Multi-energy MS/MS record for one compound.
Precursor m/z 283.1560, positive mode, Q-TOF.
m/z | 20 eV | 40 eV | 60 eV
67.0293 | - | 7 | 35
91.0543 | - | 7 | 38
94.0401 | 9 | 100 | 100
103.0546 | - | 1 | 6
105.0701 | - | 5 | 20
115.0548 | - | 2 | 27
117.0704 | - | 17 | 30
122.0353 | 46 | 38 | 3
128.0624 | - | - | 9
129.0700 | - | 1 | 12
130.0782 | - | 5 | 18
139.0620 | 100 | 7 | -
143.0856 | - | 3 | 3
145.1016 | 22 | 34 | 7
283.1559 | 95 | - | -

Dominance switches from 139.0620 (C5H7N4O+) to 94.0401 (C4H4N3+) across the collision energy range.
adduct: [M+H]+
formula: C16H18N4O
smiles: CC1(NC(=O)c2nccnc2N)CCc2ccccc2C1
